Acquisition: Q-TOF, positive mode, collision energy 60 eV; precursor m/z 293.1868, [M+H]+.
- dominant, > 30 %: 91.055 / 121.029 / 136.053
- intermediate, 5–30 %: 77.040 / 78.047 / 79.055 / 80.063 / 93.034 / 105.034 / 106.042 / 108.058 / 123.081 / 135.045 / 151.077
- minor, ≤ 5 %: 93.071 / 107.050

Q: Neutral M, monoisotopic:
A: 292.1787
Q: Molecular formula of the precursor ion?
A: C16H25N2O3+
Q: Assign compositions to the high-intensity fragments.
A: 136.053 C8H8O2+, 123.081 C8H11O+, 108.058 C7H8O+, 93.034 C6H5O+, 91.055 C7H7+, 80.063 C6H8+, 79.055 C6H7+, 77.040 C6H5+
Q: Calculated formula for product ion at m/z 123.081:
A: C8H11O+
Q: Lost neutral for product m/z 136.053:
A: C8H17N2O
Q: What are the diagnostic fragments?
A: 135.045 = methylenedioxybenzyl or methoxybenzoyl, 105.034 = benzoyl, 77.040 = phenyl
Q: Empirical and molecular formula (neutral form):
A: C16H24N2O3
Q: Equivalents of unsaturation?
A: 6
Q: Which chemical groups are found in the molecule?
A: amide; methoxy; secondary amine; benzene ring; piperidine
Q: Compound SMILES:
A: COc1cc(C(=O)N(C)C2CCNCC2)cc(OC)c1C
